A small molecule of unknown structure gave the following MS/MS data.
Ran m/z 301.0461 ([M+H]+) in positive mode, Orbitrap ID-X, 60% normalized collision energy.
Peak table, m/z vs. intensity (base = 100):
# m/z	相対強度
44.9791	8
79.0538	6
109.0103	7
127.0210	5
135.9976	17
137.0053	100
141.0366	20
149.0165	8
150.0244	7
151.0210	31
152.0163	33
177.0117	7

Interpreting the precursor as [M+H]+ gives M = 301.0461 - 1.0073, i.e. 300.0388 Da.
My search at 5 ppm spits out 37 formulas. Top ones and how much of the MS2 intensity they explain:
C15H12N2OS2 -0.9 ppm, 100%
C9H11F3N2O4S -1.1 ppm, 97%
C12H10F2N2O3S +2.7 ppm, 100%
C12H13FN2O2S2 -4.7 ppm, 100%
Equal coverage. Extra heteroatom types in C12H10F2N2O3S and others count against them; C15H12N2OS2 stands (-0.9 ppm, RDBE 11).
Fragments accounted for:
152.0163 C7H6NOS+, loss of C8H7NS
151.0210 C8H7OS+, loss of C7H6N2S
149.0165 C7H5N2S+, loss of C8H8OS
137.0053 C7H5OS+, loss of C8H8N2S
135.9976 C7H4OS+, loss of C8H9N2S
109.0103 C6H5S+, loss of C9H8N2OS
44.9791 CHS+, loss of C14H12N2OS
Verdict: CSc1cccc(C(=O)Nc2ccc3scnc3c2)c1 (formula C15H12N2OS2).
